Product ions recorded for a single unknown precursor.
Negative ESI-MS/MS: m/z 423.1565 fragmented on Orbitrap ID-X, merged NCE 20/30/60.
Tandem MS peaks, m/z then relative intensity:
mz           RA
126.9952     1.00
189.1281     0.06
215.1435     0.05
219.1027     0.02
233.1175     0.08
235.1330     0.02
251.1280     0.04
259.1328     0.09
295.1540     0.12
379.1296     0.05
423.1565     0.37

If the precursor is [M-H]-, then M = 423.1565 + 1.0073 = 424.1638 Da.
93 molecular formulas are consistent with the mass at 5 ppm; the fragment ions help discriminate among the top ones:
C15H26ClFN6O5 +0.1 ppm, 100%
C14H26FN6O6P +0.5 ppm, 100%
C16H24N8O4S -0.8 ppm, 100%
C16H30ClN4O5P -1.1 ppm, 94%
C22H29ClO6 -3.5 ppm, 99%
Equal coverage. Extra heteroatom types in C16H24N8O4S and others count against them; C22H29ClO6 stands (-3.5 ppm, RDBE 8).
Interpretation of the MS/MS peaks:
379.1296 C20H24ClO5-, loss of C2H4O
295.1540 C16H23O5-, loss of C6H5ClO
259.1328 C16H19O3-, loss of C6H9ClO3
233.1175 C14H17O3-, loss of C8H11ClO3
215.1435 C15H19O-, loss of C7H9ClO5
189.1281 C13H17O-, loss of C9H11ClO5
126.9952 C6H4ClO-, loss of C16H24O5
Fragment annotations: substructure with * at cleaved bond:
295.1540 *CC(O)C=CC1C(O)CC(O)C1CC=CCCCC(=O)O
126.9952 *Oc1cccc(Cl)c1
Verdict: cloprostenol, formula C22H29ClO6, SMILES O=C(O)CCCC=CCC1C(O)CC(O)C1C=CC(O)COc1cccc(Cl)c1.
Predicted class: Lipids and lipid-like molecules > Fatty Acyls > Eicosanoids
